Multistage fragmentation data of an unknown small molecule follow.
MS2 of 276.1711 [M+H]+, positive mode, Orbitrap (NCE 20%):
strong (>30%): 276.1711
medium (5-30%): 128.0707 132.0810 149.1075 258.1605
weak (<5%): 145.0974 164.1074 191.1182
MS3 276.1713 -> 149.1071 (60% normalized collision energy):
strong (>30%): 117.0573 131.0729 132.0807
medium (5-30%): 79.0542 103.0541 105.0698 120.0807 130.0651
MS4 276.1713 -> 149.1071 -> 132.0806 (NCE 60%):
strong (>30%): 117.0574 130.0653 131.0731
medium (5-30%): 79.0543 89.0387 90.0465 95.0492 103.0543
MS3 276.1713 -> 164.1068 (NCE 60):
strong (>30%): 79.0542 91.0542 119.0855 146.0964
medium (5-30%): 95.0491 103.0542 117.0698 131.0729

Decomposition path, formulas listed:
C15H22N3O2+ -(C6H9NO2)-> C9H13N2+ -(H3N)-> C9H10N+
FORMULA	C15H21N3O2
SMILES	O=C(CC1CNCC1O)NCc1cncc2c1CCC2
